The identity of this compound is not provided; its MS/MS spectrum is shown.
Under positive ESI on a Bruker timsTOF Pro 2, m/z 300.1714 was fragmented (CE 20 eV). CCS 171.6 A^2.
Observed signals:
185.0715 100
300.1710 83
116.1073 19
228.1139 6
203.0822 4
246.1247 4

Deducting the [M+H]+ adduct from the precursor gives 300.1714 - 1.0073 = 299.1641 Da.
Against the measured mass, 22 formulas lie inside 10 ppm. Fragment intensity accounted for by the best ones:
C9H23ClFN7O +1.5 ppm, 100%
C8H23FN7O2P +2.1 ppm, 100%
C17H21N3O2 +2.5 ppm, 100%
C9H25N5O4S +4.7 ppm, 100%
Coverage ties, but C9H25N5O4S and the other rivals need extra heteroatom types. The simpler C17H21N3O2 is right (+2.5 ppm; RDBE 9).
Going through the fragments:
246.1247 C13H16N3O2+, loss of C4H6
228.1139 C13H14N3O+, loss of C4H8O
203.0822 C11H11N2O2+, loss of C6H11N
185.0715 C11H9N2O+, loss of C6H13NO
116.1073 C6H14NO+, loss of C11H8N2O
Annotation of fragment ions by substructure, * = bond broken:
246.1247 *OCCN(*)C(=O)c1nc(-c2ccccc2)[nH]c1C
185.0715 *C(=O)c1nc(-c2ccccc2)[nH]c1C
116.1073 *N1CCOCCC1C
Result: 5-methyl-4-(5-methyl-2-phenyl-1H-imidazole-4-carbonyl)-1,4-oxazepane | C17H21N3O2 | Cc1[nH]c(-c2ccccc2)nc1C(=O)N1CCOCCC1C
